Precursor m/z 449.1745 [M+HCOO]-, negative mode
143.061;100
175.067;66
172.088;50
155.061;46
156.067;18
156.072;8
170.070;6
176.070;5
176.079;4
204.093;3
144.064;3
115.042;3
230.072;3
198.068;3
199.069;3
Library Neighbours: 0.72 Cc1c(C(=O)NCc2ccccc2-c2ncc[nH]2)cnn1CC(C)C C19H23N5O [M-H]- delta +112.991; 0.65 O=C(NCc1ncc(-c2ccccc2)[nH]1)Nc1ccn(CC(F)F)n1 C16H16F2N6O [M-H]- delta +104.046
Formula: C22H21FN6O
Name: 3-{[3-fluoro-4-(2-methyl-1H-imidazol-1-yl)phenyl]methyl}-1-{[4-(1H-pyrazol-5-yl)phenyl]methyl}urea
Smiles: Cc1nccn1-c1ccc(CNC(=O)NCc2ccc(-c3ccn[nH]3)cc2)cc1F
Instrument: Bruker timsTOF Pro 2
Collision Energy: 60 eV
Ccs: 210.4
